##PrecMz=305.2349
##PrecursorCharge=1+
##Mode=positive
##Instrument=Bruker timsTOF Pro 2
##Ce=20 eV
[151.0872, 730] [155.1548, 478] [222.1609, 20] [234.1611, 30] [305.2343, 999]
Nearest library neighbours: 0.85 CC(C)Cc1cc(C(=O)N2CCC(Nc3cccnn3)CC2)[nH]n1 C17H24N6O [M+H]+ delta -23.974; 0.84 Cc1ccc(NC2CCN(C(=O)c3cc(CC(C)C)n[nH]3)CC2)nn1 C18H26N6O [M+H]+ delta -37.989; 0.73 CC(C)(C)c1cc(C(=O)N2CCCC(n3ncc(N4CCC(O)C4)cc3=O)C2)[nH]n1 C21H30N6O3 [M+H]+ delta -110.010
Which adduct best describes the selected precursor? [M+H]+
Uncharged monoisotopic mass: 304.2263
Anyone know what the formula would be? C17H28N4O
Which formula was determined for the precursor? C17H29N4O+
Determine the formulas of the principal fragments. 155.1548 C9H19N2+; 151.0872 C8H11N2O+
Identify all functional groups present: amide, tertiary amine, pyrazole
Structure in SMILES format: CC1CN(C(=O)c2c[nH]nc2C(C)(C)C)CCN(C2CC2)C1
Name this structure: 1-(3-tert-butyl-1H-pyrazole-4-carbonyl)-4-cyclopropyl-6-methyl-1,4-diazepane
